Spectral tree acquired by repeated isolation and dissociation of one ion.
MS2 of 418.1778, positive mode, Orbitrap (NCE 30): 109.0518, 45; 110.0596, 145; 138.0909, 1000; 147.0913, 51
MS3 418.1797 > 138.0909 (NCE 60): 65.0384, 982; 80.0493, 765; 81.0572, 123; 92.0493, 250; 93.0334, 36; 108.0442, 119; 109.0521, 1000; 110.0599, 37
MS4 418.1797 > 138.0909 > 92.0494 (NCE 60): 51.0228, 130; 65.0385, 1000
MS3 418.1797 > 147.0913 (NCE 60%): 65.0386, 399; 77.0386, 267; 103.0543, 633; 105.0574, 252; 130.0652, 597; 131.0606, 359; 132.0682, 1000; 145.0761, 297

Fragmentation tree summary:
C21H28N3O4S+ -(C13H16N2O3S)-> C8H12NO+ -(C2H6O)-> C6H6N+
C21H28N3O4S+ -(C12H17NO4S)-> C9H11N2+
Precursor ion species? [M+H]+. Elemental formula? C21H27N3O4S. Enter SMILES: C(=O)(Nc1ccc2c(c1)CCCN2S(=O)(=O)CCC)Nc1ccccc1OCC.
